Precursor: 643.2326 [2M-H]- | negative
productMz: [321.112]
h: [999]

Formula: C15H19ClN4O2
Rdbe: 8
Instrument: Bruker timsTOF Pro 2
Collision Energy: 20 eV
Ccs: 241.6
